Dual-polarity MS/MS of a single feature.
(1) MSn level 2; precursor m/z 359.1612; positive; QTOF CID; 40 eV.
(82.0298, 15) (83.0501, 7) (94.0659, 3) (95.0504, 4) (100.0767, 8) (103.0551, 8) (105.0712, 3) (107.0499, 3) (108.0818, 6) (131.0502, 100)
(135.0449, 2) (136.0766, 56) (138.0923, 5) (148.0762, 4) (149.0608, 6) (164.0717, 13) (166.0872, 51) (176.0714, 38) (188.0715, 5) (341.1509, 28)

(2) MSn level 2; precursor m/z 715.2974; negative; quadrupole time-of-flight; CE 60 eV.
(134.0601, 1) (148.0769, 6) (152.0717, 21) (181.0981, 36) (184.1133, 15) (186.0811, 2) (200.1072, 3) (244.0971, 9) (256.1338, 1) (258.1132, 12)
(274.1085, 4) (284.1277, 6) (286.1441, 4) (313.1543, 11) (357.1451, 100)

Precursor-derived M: 358.1539 from 359.1612 as [M+H]+, 358.1523 from 715.2974 as [2M-H]-.
{"formula": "C19H22N2O5", "fragments": "from the [2M-H]- precursor, 357.1451 C19H21N2O5-, 258.1132 C15H16NO3-, 184.1133 C13H14N-, 181.0981 C9H13N2O2-, 152.0717 C8H10NO2-", "smiles": "Cc1cc(C2(NC(=O)CCc3ccc(C(=O)O)cc3)CCOCC2)on1"}
